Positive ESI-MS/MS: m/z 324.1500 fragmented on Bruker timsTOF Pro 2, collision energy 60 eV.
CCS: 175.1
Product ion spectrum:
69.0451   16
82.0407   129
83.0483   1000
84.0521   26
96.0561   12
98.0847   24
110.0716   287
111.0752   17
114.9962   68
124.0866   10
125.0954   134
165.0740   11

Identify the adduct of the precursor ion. [M+H]+
Molecule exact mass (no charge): 323.1416
Precursor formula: C14H22N5O2S+
Fragment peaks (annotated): 114.9962 C3H3N2OS+; 110.0716 C5H8N3+; 82.0407 C3H4N3+
Provide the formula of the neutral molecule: C14H21N5O2S
Functional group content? aniline nitrogen, sulfonamide, pyrazole
What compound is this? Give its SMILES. C1CCC1Cn1nccc1S(=O)(=O)Nc1cnn(C(C)C)c1
